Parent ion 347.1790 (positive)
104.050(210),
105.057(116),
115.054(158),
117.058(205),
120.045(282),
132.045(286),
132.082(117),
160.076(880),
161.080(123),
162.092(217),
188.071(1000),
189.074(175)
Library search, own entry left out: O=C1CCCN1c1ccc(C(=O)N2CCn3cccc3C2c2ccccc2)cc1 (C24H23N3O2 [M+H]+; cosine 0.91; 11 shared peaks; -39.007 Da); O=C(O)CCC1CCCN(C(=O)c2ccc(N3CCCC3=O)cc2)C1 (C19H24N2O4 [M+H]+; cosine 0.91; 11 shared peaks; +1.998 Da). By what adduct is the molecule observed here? [M+H]+. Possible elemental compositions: C19H26N2O2S (+0.6 ppm), C11H22N8O5 (+1.2 ppm), C18H31ClO2S (-4.6 ppm), C12H29ClFN4O2P (+4.8 ppm), C15H22N8S (+8.4 ppm); 56 CHNOPSFCl formulas within 10 ppm. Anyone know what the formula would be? C19H26N2O2S. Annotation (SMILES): S(CC)C1CCC(N(C)C(=O)c2ccc(N3CCCC3=O)cc2)C1. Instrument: Bruker timsTOF Pro 2. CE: 60 eV. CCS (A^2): 189.7.
